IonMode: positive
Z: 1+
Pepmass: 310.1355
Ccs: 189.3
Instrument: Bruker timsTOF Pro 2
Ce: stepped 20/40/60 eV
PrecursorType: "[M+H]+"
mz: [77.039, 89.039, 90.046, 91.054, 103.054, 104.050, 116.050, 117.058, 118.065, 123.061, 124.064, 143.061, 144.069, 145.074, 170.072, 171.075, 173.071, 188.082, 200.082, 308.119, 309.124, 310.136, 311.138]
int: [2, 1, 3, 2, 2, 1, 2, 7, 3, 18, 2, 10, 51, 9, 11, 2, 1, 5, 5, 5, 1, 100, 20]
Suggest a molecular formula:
C18H16FN3O
Detected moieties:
amide; benzene ring; imidazole; aryl fluoride
Structure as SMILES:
Cc1cc(CNC(=O)c2ccc(-n3ccnc3)cc2)ccc1F
Name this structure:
N-[(4-fluoro-3-methylphenyl)methyl]-4-(1H-imidazol-1-yl)benzamide
